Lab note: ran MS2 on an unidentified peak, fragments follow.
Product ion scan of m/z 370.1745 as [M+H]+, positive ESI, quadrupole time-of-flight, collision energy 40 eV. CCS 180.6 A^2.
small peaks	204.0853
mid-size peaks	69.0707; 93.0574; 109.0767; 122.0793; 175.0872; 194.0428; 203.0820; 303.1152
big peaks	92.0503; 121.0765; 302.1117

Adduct [M+H]+ -> M = 370.1745 - 1.0073 = 369.1672 Da
66 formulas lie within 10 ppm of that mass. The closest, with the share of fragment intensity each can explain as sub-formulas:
C13H20FN9O3 -0.2 ppm, 97%
C18H22F3N3O2 +2.2 ppm, 97%
C16H19N9O2 +2.9 ppm, 100%
C18H22F3N3O2 or C16H19N9O2? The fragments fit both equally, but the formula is C18H22F3N3O2 (+2.2 ppm, RDBE 8).
The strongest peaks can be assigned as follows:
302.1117 C13H15F3N3O2+, loss of C5H8
203.0820 C11H11N2O2+, loss of C7H12F3N
194.0428 C7H7F3NO2+, loss of C11H16N2
121.0765 C7H9N2+, loss of C11H14F3NO2
69.0707 C5H9+, loss of C13H14F3N3O2
Spectrum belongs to N-(1-cyclopropylethyl)-5-oxo-1-[(pyridin-2-yl)methyl]-N-(2,2,2-trifluoroethyl)pyrrolidine-3-carboxamide (C18H22F3N3O2); structure given as CC(C1CC1)N(CC(F)(F)F)C(=O)C1CC(=O)N(Cc2ccccn2)C1.
